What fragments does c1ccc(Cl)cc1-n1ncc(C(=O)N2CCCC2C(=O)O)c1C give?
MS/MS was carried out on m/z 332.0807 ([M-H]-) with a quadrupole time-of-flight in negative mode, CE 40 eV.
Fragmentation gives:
productMz: [114.0557, 126.0109, 133.0408, 137.0713, 150.0109, 161.0715, 175.0048, 176.0829, 191.0379, 223.0654, 288.0920, 314.0696]
rel_int: [56, 86, 6, 19, 5, 56, 7, 17, 100, 9, 6, 8]
ion: ["C5H8NO2-", null, "C7H5N2O-", null, null, "C9H9N2O-", "C9H4ClN2-", "C9H10N3O-", "C10H8ClN2-", null, "C15H15ClN3O-", "C16H13ClN3O2-"]
